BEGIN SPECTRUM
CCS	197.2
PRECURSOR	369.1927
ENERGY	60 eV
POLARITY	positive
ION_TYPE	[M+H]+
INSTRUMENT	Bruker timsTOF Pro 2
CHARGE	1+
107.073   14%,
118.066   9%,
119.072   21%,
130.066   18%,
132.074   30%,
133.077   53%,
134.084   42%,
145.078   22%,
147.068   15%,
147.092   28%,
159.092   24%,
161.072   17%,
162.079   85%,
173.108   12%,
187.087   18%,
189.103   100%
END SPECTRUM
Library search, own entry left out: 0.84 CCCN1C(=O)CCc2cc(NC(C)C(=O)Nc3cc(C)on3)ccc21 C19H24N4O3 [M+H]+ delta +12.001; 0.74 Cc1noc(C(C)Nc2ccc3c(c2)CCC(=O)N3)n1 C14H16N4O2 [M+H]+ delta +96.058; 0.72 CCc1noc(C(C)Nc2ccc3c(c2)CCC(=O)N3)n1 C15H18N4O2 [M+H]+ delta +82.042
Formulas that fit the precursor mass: C14H30Cl2N6O (-1.1 ppm), C20H24N4O3 (+1.6 ppm), C15H24F4N4O2 (+5.1 ppm), C13H29FN6OS2 (+7.0 ppm), C17H34ClO4P (-7.9 ppm); 59 CHNOPSFCl formulas within 10 ppm
So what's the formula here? C20H24N4O3
Peak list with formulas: 189.103 C11H13N2O+, 162.079 C9H10N2O+, 147.092 C9H11N2+, 134.084 C8H10N2+, 133.077 C8H9N2+
In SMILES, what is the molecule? Cc1cc(NC(=O)C(C)Nc2ccc3c(c2)CCC(=O)N3CC2CC2)no1
